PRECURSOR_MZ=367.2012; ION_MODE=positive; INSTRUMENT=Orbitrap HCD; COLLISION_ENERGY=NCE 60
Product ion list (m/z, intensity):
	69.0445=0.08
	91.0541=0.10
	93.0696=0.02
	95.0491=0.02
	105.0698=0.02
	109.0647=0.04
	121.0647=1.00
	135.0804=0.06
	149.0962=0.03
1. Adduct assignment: [M+H]+
2. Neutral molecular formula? C22H26N2O3
3. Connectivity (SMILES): COc1ccc(CCCOC(Cn2ccnc2)c2ccc(OC)cc2)cc1
